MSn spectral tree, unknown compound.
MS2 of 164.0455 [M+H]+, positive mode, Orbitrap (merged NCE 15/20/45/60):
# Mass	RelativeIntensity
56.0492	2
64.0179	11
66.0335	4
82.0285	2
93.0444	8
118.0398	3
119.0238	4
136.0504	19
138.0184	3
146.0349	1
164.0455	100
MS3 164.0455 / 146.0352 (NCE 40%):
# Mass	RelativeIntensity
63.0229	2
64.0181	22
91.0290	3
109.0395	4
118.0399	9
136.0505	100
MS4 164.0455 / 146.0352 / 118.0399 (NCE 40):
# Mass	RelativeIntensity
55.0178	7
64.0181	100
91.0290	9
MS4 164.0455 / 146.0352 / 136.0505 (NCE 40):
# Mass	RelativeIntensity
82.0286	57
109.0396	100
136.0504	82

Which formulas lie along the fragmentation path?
C7H6N3O2+, minus H2O gives C7H4N3O+, minus CO gives C6H4N3+
{"formula": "C7H5N3O2", "smiles": "O=C(O)c1ccc2nncn2c1", "name": "[1,2,4]triazolo[4,3-a]pyridine-6-carboxylic acid"}
